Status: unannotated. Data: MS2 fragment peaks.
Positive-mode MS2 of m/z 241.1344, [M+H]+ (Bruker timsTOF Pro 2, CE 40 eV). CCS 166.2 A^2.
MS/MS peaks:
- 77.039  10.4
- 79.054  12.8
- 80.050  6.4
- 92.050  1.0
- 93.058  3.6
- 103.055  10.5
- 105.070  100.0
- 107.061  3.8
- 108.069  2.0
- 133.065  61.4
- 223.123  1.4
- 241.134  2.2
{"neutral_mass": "240.1263", "precursor_ion": "C15H17N2O+", "fragments": "133.065 C9H9O+, 105.070 C8H9+, 103.055 C8H7+, 80.050 C5H6N+, 77.039 C6H5+", "diagnostic_ions": "77.039 = phenyl", "formula": "C15H16N2O", "rdbe": "9", "groups": "amide, benzene ring, pyridine", "name": "3,5-dimethyl-N-[(pyridin-4-yl)methyl]benzamide", "smiles": "Cc1cc(C)cc(C(=O)NCc2ccncc2)c1"}
